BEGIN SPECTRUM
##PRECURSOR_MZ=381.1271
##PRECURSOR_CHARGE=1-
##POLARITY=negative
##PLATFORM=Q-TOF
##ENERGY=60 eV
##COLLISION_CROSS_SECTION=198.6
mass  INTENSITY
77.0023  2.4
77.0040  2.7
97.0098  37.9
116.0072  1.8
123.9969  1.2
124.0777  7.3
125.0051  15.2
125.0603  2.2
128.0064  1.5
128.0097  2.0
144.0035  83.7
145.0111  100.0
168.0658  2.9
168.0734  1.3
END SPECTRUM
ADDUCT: [M-H]-
NEUTRAL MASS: 382.1340
FRAGMENTS: 145.0111 C6H3F2O2-, 144.0035 C6H2F2O2-, 97.0098 C5H2FO-
FORMULA: C18H20F2N2O5
GROUPS: carboxylic acid; urea; benzene ring; pyrrolidine; aryl fluoride
SMILES: O=C(O)C1CCC(NC(=O)N2CC3Oc4c(F)ccc(F)c4OC3C2)CC1
